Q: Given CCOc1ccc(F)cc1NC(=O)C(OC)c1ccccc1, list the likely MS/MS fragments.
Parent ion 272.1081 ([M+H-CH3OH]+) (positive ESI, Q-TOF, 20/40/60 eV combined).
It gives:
large (30-100%): [272.109 [C16H15FNO2+] / 244.114 [C15H15FNO+] / 214.067 [C13H9FNO+] / 194.062 [C10H9FNO2+] / 138.036 [C7H5FNO+] / 110.040 [C6H5FN+] / 91.054 [C7H7+] / 83.029 [C5H4F+]]
